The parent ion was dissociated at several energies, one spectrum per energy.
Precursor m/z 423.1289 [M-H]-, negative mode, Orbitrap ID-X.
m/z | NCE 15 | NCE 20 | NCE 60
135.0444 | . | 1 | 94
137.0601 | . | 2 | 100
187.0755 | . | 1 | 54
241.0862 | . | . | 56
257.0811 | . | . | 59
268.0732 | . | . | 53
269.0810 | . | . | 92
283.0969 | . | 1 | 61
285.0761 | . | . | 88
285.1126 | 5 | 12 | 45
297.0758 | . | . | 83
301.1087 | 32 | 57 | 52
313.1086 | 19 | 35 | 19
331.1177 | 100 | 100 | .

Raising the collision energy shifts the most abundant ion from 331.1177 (C18H19O6-) to 137.0601 (C8H9O2-).
For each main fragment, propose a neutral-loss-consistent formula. 331.1177 C18H19O6-; 313.1086 C18H17O5-; 301.1087 C17H17O5-; 297.0758 C17H13O5-; 285.1126 C17H17O4-; 285.0761 C16H13O5-; 283.0969 C17H15O4-; 269.0810 C16H13O4-
Which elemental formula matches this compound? C20H24O10
What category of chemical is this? Lipids and lipid-like molecules > Prenol lipids
Resolved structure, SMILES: CC1=CC(=O)C(O)C2(C)C1CC1OC(=O)C(O)C3(O)C4(CO4)C(O)C4(O)OCC13C42
Q: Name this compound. Pasakbumin b
Source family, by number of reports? Simaroubaceae
